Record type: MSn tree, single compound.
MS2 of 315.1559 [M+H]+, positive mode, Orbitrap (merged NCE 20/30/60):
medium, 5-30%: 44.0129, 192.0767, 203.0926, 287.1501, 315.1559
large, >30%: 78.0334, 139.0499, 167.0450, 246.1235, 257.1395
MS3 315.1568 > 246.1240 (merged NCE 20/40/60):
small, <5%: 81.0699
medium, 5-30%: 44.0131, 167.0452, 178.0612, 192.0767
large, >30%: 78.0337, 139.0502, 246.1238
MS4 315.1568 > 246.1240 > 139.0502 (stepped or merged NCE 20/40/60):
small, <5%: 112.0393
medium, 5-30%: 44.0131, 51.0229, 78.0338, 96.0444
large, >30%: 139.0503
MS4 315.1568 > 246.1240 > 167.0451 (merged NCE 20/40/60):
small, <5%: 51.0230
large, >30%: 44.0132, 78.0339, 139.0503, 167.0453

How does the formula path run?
C15H19N6O2+ -(C2H3N3)-> C13H16N3O2+
Formula: C15H18N6O2
Smiles: n1(CC2CCCN(C(=O)c3ccc(C(N)=O)cn3)C2)ccnn1
